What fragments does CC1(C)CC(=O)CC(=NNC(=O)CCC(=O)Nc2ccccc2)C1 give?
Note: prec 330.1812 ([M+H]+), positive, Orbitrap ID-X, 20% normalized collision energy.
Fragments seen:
30-100%: m/z 237.123
5-30%: m/z 221.128 135.044 330.180 155.117 176.070 110.059
0-5%: m/z 83.049 149.059
